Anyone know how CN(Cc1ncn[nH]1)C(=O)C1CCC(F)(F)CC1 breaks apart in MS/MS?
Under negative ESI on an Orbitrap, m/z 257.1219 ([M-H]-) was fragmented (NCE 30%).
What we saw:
  111.0671 (0.88)
  134.0606 (0.05)
  136.0762 (0.30)
  156.0823 (1.00)
  176.0886 (0.21)
  257.1213 (0.73)
